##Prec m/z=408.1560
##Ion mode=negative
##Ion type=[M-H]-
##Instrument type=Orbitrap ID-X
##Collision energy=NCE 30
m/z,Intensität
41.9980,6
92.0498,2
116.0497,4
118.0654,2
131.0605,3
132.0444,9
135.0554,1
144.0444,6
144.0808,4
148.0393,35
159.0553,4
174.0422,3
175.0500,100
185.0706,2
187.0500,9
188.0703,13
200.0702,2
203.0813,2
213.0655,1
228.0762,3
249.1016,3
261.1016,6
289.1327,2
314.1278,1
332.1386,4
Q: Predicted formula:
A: C22H23N3O5
Q: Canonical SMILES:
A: COC(=O)C(Cc1ccccc1)NC(=O)CCC1NC(=O)c2ccccc2NC1=O
